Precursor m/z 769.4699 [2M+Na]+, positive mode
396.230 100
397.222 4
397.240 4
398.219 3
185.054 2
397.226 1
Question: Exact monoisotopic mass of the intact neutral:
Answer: 373.2399
Question: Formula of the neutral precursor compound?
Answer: C18H35N3O3S
Question: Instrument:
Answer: Bruker timsTOF Pro 2
Question: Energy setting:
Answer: 20/40/60 eV combined
Question: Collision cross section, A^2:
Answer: 271.1
